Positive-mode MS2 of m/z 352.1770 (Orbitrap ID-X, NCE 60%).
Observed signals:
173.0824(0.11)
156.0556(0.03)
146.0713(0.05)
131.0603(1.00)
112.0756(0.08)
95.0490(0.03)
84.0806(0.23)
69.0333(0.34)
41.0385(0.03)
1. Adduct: [M+H]+
2. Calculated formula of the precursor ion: C19H22N5O2+
3. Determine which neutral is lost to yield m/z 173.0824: C10H13NO2
4. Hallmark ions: 84.0806 = tetrahydropyridinium (piperidine type)
5. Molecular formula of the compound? C19H21N5O2
6. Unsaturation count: 12
7. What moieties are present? amide; benzene ring; piperidine; pyrazole
8. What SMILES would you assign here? O=C(C1CC1)N1CCCC(c2nc(Cc3ccc4[nH]ncc4c3)no2)C1
